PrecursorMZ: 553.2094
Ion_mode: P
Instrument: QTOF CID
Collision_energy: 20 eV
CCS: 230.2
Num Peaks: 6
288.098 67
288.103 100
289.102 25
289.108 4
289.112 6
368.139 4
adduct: [2M+Na]+
formula: C14H16FNO3
